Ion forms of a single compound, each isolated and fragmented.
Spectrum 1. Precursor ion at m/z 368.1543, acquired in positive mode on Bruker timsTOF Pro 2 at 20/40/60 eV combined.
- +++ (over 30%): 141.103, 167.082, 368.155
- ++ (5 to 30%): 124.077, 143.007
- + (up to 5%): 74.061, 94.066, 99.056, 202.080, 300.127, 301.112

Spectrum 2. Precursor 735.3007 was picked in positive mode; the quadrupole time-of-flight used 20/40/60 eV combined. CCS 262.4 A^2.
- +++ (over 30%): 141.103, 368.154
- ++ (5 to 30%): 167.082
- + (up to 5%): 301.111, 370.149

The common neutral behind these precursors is 367.1470 from 368.1543 as [M+H]+; 367.1467 from 735.3007 as [2M+H]+.
Deduce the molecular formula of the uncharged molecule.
C18H23ClFN3O2
Q: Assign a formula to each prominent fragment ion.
from the [2M+H]+ precursor, 368.154 C18H24ClFN3O2+; 167.082 C8H11N2O2+; 141.103 C7H13N2O+
Molecular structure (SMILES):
CC(C)(CNC(=O)N1CC(NC(=O)C2CC2)C1)c1cccc(Cl)c1F
Identify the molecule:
N-[2-(3-chloro-2-fluorophenyl)-2-methylpropyl]-3-cyclopropaneamidoazetidine-1-carboxamide
